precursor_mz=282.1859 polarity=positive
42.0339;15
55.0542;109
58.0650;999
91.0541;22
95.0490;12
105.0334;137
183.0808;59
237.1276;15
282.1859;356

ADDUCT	[M+H]+
CANDIDATE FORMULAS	C16H24FNO2 (-1.7 ppm), C19H23NO (+2.3 ppm), C11H27N3O3S (+4.7 ppm); 6 CHNOPSFCl formulas within 5 ppm
FORMULA	C19H23NO
FRAGMENTS	183.0808 C13H11O+, 105.0334 C7H5O+, 58.0650 C3H8N+, 55.0542 C4H7+
CLASS	Benzenoids > Benzene and substituted derivatives > Diphenylmethanes
NAME	Blarcamesine
SMILES	CN(C)CC1CCOC1(c1ccccc1)c1ccccc1
INSTRUMENT	Orbitrap ID-X
COLLISION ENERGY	merged NCE 20/30/60
